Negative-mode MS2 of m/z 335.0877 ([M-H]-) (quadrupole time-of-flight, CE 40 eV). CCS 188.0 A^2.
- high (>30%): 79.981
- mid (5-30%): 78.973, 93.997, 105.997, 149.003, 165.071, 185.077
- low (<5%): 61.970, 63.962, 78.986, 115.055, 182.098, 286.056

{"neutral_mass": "336.0944", "precursor_ion": "C16H16FN2O3S-", "fragments": "185.077 C13H10F-; 149.003 C3H5N2O3S-; 105.997 C2H4NO2S-; 93.997 CH4NO2S-; 79.981 H2NO2S-; 78.973 HNO2S-; 63.962 O2S-; 61.970 NOS-", "formula": "C16H17FN2O3S", "rdbe": "9", "groups": "amide, sulfonamide, benzene ring, aryl fluoride", "smiles": "c1(C)ccc(-c2ccc(C(=O)NCCS(N)(=O)=O)c(F)c2)cc1"}
